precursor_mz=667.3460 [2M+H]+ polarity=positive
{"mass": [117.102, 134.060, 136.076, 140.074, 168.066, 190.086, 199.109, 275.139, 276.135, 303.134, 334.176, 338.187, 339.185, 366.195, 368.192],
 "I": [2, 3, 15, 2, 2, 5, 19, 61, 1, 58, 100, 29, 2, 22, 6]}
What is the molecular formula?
C17H23N3O4
Formula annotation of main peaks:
334.176 C17H24N3O4+, 303.134 C16H19N2O4+, 275.139 C15H19N2O3+
Can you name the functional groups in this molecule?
amide, lactam, methoxy, benzene ring
Give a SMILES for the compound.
CCN(CC(=O)NC)C(=O)C1CC(=O)N(c2ccc(OC)cc2)C1
Which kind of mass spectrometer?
Bruker timsTOF Pro 2
Collision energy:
20/40/60 eV combined
CCS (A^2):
249.9
